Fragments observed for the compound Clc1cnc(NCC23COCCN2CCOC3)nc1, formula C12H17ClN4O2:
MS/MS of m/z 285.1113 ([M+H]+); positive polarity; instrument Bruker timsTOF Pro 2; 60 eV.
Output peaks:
high (30-100%) | 70.067 [C4H8N+]	100.077 [C5H10NO+]	156.103 [C8H14NO2+]
mid (5-30%) | 96.082 [C6H10N+]	98.061 [C5H8NO+]	112.076 [C6H10NO+]	142.017 [C5H5ClN3+]	142.087 [C7H12NO2+]
CCS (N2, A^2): 159.6
